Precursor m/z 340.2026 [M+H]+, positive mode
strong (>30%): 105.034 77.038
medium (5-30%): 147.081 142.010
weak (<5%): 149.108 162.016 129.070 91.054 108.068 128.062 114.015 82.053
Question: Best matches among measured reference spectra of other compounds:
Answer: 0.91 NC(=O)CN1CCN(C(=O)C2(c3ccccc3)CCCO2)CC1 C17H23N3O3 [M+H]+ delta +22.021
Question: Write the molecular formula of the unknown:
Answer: C20H25N3O2
Question: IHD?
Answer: 10
Question: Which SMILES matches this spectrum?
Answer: O=C(N1CCC(Cc2ncc[nH]2)CC1)C1(c2ccccc2)CCCO1
Question: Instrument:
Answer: Bruker timsTOF Pro 2
Question: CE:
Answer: 60 eV
Question: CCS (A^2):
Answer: 177.2
